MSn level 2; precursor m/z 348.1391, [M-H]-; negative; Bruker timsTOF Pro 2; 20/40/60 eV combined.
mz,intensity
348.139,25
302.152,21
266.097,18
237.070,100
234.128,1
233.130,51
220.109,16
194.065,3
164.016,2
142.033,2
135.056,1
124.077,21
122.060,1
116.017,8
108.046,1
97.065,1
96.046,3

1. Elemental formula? C17H23N3O3S
2. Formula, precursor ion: C17H22N3O3S-
3. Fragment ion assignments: 302.152 C16H20N3O3-; 266.097 C12H16N3O2S-; 237.070 C11H13N2O2S-; 220.109 C11H14N3O2-; 124.077 C7H10NO-
4. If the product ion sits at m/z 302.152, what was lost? CH2S
5. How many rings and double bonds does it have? 8
6. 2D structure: COc1nc(C)ccc1CNC(=O)C1CSCN1C(=O)C1CCC1
7. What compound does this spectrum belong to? 3-cyclobutanecarbonyl-N-[(2-methoxy-6-methylpyridin-3-yl)methyl]-1,3-thiazolidine-4-carboxamide
